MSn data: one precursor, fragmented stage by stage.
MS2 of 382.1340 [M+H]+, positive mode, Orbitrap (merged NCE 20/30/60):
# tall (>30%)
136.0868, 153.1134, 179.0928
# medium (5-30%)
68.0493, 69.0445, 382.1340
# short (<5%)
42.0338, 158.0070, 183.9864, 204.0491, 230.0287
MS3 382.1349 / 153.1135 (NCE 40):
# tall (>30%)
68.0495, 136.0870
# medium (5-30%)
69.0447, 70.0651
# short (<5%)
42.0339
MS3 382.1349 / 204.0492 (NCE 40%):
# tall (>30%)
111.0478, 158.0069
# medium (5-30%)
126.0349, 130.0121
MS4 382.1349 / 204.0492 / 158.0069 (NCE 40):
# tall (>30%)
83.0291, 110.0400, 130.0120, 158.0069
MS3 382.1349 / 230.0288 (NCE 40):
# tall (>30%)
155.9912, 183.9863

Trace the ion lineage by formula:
C16H21FN5O3S+, minus C9H8FNO3S gives C7H13N4+
C16H21FN5O3S+, minus C8H10N4O gives C8H11FNO2S+, minus C2H6O gives C6H5FNOS+
C16H21FN5O3S+, minus C7H12N4 gives C9H9FNO3S+
Formula	C16H20FN5O3S
Smiles	C1CC(NC(=O)Nc2ccc(F)cc2S(=O)(=O)CC)c2nc(C)nn2C1
